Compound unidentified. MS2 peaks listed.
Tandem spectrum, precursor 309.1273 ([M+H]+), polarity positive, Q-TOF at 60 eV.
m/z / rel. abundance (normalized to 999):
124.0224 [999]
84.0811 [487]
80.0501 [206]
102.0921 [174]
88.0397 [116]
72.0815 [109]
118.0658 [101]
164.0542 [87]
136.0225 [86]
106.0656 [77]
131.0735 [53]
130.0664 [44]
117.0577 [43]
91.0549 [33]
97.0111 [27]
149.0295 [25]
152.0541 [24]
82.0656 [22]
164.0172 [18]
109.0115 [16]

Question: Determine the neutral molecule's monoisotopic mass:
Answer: 308.1195
Question: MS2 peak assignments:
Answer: 124.0224 C6H6NS+; 84.0811 C5H10N+; 80.0501 C5H6N+
Question: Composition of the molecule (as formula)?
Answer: C15H20N2O3S
Question: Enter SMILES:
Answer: C(C)CC(NCC(=O)N1CCSc2ccccc21)C(=O)O
